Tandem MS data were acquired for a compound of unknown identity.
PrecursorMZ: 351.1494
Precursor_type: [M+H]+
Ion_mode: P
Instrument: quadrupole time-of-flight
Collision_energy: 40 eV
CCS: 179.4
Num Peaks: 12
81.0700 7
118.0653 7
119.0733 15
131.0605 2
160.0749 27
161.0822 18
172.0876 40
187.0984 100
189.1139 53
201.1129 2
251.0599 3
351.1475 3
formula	C16H22N4O3S
smiles	CCn1cnnc1-c1ccccc1NS(=O)(=O)CC1CCCCO1
